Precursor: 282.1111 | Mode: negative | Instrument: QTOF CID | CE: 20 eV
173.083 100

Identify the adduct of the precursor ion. [M-H]-. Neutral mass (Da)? 283.1182. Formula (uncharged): C13H13N7O. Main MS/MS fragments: 173.083 C9H9N4-. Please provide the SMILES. O=C(NCc1nc(-c2ccccc2)n[nH]1)Nc1cn[nH]c1.
